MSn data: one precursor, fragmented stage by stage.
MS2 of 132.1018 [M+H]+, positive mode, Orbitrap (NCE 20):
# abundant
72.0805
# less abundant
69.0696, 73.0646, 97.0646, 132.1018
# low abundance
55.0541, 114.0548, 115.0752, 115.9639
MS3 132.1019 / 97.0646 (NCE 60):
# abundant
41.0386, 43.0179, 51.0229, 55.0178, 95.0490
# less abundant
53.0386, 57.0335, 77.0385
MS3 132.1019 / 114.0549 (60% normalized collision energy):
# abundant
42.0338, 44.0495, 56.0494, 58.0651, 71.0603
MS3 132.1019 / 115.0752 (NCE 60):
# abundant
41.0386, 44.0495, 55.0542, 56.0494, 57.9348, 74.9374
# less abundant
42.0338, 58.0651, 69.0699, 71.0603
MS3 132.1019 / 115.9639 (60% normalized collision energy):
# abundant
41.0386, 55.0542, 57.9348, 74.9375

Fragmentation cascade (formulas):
C6H14NO2+, minus H5NO gives C6H9O+
C6H14NO2+, minus CH6 gives C5H8NO2+
C6H14NO2+, minus H3N gives C6H11O2+
Molecular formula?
C6H13NO2
Name:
3-amino-4-methylpentanoic acid
Report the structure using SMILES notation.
CC(C)C(N)CC(=O)O
